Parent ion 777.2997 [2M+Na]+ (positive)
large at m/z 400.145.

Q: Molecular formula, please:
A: C19H21F2N3O3
Q: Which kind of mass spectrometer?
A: Bruker timsTOF Pro 2
Q: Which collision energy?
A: 20 eV
Q: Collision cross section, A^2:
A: 281.8
